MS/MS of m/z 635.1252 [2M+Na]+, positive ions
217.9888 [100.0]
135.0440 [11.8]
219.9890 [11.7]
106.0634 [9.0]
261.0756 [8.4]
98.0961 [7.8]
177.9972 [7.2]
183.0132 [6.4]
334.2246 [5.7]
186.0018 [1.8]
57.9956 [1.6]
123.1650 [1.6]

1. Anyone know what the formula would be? C14H14N2O4S
2. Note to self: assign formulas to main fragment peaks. 106.0634 C5H9NNa+; 98.0961 C6H12N+
3. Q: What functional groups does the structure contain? carboxylic acid, amide, piperidine, thiophene
4. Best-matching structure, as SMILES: O=C(O)C1CCCCN1C(=O)c1ncoc1-c1cccs1
5. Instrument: Bruker timsTOF Pro 2
6. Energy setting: 60 eV
7. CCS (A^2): 294.1
